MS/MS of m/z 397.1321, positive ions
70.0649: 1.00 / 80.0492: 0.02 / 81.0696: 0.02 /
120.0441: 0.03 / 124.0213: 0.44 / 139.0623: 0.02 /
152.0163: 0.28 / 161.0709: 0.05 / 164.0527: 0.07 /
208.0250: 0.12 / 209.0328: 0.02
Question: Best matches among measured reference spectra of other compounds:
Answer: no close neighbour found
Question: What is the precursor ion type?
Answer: [M+H]+
Question: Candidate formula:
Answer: C20H20N4O3S
Question: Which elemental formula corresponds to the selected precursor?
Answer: C20H21N4O3S+
Question: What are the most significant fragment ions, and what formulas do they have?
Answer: 152.0163 C7H6NOS+; 124.0213 C6H6NS+; 70.0649 C4H8N+
Question: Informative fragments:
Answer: 70.0649 = pyrrolinium (proline/pyrrolidine immonium)
Question: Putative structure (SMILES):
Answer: COc1ccccc1-c1noc(C2CCCN2C(=O)CSc2ccncc2)n1
Question: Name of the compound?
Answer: 1-{2-[3-(2-METHOXYPHENYL)-1,2,4-OXADIAZOL-5-YL]PYRROLIDIN-1-YL}-2-(PYRIDIN-4-YLSULFANYL)ETHAN-1-ONE
Question: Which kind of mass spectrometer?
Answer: Orbitrap ID-X
Question: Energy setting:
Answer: 60% (normalized)
